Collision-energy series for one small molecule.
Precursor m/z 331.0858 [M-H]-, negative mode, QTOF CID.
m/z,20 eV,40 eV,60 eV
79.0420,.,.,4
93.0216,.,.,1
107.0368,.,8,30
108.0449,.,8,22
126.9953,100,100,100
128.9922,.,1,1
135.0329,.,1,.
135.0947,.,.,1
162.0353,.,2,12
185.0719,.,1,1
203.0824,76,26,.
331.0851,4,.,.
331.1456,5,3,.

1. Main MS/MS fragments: 203.0824 C11H11N2O2-, 126.9953 C6H4ClO-, 108.0449 C6H6NO-
2. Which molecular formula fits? C17H17ClN2O3
3. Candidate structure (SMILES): Cc1cc(=O)c(C(=O)N2CCC(Oc3cccc(Cl)c3)C2)c[nH]1
4. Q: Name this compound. 5-[3-(3-chlorophenoxy)pyrrolidine-1-carbonyl]-2-methyl-1,4-dihydropyridin-4-one
